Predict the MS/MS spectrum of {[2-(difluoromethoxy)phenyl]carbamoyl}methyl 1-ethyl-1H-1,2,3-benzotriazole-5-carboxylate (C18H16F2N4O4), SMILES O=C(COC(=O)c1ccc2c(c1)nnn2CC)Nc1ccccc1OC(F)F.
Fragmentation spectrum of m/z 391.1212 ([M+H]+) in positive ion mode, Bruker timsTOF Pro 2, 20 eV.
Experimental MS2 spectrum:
mzs: [118.0290, 174.0667, 232.0726, 252.0786, 371.1149, 391.1220]
intensities: [3, 83, 13, 2, 2, 100]
CCS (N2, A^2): 188.1
